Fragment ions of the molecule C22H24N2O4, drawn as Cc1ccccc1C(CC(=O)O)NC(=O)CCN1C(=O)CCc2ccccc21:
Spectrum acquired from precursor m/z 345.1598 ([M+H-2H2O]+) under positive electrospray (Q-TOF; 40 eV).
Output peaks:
m/e & RelativeIntensity & Annotation \\
71.0497 & 0.02 &  \\
121.0399 & 0.19 & C6H5N2O+ \\
139.0506 & 1.00 & C6H7N2O2+ \\
179.0815 & 0.03 & C9H11N2O2+ \\
209.0926 & 0.02 &  \\
275.1191 & 0.06 & C18H15N2O+ \\
Collision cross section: 190.1
